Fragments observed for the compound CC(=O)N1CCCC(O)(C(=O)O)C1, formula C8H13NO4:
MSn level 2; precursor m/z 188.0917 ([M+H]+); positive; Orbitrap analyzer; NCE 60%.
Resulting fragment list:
43.018 -> 0.45
55.054 -> 0.20
56.049 -> 0.65
67.041 -> 0.09
71.049 -> 0.12
82.065 -> 0.60
83.073 -> 0.17
84.080 -> 0.09
100.075 -> 1.00
110.060 -> 0.33
128.070 -> 0.13
